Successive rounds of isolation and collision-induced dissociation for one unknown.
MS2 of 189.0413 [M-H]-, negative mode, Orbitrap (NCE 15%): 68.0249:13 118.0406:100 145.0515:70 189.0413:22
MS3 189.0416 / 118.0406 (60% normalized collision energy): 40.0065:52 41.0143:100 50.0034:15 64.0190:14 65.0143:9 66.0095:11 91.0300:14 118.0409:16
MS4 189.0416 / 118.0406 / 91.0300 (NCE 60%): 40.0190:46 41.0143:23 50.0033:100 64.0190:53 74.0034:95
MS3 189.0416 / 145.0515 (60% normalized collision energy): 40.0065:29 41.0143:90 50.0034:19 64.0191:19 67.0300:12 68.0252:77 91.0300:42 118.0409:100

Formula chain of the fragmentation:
C8H5N4O2-, minus CO2 gives C7H5N4-
What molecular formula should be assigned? C8H6N4O2
Molecular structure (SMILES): c1ncnn1-c1cc(C(=O)O)ccn1
